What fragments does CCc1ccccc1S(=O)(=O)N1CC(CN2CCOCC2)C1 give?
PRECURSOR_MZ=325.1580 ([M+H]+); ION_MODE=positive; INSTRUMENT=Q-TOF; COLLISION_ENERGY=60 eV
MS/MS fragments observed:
100.0760 100
105.0702 15
70.0659 12
77.0392 11
79.0547 9
103.0545 9
72.0815 7
98.0605 5
